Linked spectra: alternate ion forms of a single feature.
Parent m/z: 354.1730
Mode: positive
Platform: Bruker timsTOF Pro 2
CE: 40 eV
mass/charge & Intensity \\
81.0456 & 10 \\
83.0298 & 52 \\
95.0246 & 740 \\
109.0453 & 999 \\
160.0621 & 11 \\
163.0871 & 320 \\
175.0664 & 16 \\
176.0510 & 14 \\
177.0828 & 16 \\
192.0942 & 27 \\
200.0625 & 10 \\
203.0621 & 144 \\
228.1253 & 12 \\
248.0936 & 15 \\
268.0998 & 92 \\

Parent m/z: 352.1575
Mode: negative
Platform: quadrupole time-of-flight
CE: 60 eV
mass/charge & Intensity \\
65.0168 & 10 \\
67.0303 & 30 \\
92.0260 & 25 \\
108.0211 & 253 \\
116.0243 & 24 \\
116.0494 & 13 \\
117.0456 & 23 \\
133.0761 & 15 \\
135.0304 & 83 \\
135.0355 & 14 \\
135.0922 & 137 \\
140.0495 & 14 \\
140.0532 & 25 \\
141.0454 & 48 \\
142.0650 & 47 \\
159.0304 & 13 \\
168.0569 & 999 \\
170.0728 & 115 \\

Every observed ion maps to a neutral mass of 353.1657 from 354.1730 as [M+H]+, 353.1648 from 352.1575 as [M-H]-.
So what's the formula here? C19H20FN5O
Label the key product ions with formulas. from the [M-H]- precursor, 170.0728 C10H8N3-; 168.0569 C10H6N3-; 142.0650 C10H8N-; 135.0922 C8H11N2-; 108.0211 C4H2N3O-
What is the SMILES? O=C(Nc1ccnn1Cc1ccccc1F)c1ccn(C2CCCC2)n1
